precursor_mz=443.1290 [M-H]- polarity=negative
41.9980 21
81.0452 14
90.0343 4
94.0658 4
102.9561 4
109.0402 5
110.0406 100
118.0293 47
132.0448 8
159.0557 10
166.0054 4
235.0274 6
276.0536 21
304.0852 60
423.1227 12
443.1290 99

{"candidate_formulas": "C22H22ClFN4O3 (-0.4 ppm), C22H21F5O4 (+0.6 ppm), C18H20F4N6OS (+1.7 ppm), C15H19ClF2N10O2 (+3.1 ppm), C20H21FN6O3S (-3.9 ppm); 140 CHNOPSFCl formulas within 5 ppm", "formula": "C22H22ClFN4O3", "diagnostic_ions": "41.9980 = cyanate", "smiles": "c1(NC(=O)CN2CCC3(CC2)NC(=O)N(Cc2ccc(Cl)cc2)C3=O)ccccc1F", "instrument": "Orbitrap ID-X", "collision_energy": "NCE 20/45/60 merged"}
